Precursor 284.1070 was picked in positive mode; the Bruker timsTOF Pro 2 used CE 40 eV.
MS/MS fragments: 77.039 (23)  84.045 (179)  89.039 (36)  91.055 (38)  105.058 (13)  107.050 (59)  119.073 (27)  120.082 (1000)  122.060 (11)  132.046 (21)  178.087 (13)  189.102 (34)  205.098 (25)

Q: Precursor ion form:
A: [M+H]+
Q: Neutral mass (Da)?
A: 283.0991
Q: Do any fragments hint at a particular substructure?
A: 91.055 = benzyl/tropylium; 77.039 = phenyl
Q: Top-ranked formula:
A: C12H17N3O3S
Q: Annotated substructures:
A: sulfonamide; urea; benzene ring
Q: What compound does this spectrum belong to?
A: N-{[4-(methylsulfamoyl)phenyl]methyl}azetidine-1-carboxamide
Q: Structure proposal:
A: CNS(=O)(=O)c1ccc(CNC(=O)N2CCC2)cc1
